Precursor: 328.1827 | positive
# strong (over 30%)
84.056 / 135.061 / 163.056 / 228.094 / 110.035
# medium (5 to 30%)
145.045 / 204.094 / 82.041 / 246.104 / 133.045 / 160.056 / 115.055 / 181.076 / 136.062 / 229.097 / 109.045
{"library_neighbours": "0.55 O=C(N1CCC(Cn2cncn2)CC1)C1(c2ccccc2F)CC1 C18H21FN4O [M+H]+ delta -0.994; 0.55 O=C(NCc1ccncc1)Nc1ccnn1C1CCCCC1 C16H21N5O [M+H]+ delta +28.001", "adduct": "[M+H]+", "candidate_formulas": "C21H26ClN (+0.1 ppm), C19H22FN3O (+2.2 ppm), C16H26FN3OS (-8.1 ppm), C9H26N7O4P (-9.1 ppm); 29 CHNOPSFCl formulas within 10 ppm", "formula": "C19H22FN3O", "diagnostic_ions": "109.045 = fluorobenzyl", "name": "N-(1-cyclohexyl-1H-pyrazol-5-yl)-2-(3-fluorophenyl)cyclopropane-1-carboxamide", "smiles": "O=C(Nc1ccnn1C1CCCCC1)C1CC1c1cccc(F)c1", "instrument": "Bruker timsTOF Pro 2", "collision_energy": "40 eV", "ccs": "186.5"}
